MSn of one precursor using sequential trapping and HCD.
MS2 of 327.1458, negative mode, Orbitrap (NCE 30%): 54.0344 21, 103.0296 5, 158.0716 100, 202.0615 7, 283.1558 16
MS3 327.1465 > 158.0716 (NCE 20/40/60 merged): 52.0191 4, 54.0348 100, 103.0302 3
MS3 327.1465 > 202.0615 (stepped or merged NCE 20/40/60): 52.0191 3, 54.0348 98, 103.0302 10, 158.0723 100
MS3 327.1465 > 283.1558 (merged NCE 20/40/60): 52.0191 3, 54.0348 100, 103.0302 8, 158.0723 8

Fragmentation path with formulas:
C17H19N4O3- -(C8H11NO3)-> C9H8N3-
C17H19N4O3- -(C7H11NO)-> C10H8N3O2-
C17H19N4O3- -(CO2)-> C16H19N4O-
adduct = [M-H]-
formula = C17H20N4O3
smiles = Cn1nc(-c2ccncc2)cc1C(=O)N1CCCCC1CC(=O)O
